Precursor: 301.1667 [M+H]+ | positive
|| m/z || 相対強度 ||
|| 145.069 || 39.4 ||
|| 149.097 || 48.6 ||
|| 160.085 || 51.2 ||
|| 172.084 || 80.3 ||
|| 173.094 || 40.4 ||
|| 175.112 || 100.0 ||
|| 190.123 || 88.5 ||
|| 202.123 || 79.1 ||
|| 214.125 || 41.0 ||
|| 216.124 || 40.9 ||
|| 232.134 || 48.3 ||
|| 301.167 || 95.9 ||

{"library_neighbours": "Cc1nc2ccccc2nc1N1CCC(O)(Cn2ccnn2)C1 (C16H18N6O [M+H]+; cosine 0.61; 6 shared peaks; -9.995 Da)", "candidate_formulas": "C16H20N4O2 (+2.7 ppm), C12H25FO7 (+3.3 ppm), C10H22F2N4O4 (-5.0 ppm), C12H26ClFN2O3 (-7.2 ppm); 25 CHNOPSFCl formulas within 10 ppm", "formula": "C16H20N4O2", "groups": "amide, methoxy, benzene ring", "smiles": "COc1ccc2c(c1)CC(C)N(C(=O)c1cn(C)nn1)C2C", "instrument": "Bruker timsTOF Pro 2", "collision_energy": "stepped 20/40/60 eV", "ccs": "170.4"}
